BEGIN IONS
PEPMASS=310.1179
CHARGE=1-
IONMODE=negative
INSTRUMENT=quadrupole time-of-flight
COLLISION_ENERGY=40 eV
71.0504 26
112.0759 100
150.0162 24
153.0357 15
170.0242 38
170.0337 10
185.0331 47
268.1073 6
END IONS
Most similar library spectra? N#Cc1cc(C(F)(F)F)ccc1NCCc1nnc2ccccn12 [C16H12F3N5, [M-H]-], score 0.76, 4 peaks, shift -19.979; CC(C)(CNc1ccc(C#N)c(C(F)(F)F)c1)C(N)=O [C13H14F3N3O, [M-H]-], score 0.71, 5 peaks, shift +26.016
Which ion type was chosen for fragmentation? [M-H]-
Best-fit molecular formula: C15H16F3N3O
Connectivity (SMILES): CC(=O)NC1CCN(c2ccc(C#N)c(C(F)(F)F)c2)CC1
Compound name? N-{1-[4-cyano-3-(trifluoromethyl)phenyl]piperidin-4-yl}acetamide
